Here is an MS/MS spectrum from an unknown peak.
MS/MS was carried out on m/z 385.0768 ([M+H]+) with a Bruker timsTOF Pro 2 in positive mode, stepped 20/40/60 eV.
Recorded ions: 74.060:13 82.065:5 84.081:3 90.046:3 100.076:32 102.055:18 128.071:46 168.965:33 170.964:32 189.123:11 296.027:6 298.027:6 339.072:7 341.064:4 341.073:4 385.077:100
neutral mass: 384.0685
precursor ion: C16H22BrN2O4+
fragments: 168.965 C7H6Br+, 128.071 C6H10NO2+, 100.076 C5H10NO+
diagnostic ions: 100.076 = methylene-morpholinium
formula: C16H21BrN2O4
rdbe: 7
groups: carboxylic acid, amide, tertiary amine, benzene ring, morpholine, aryl bromide
smiles: CN(CC(=O)O)CC1CN(C(=O)Cc2cccc(Br)c2)CCO1
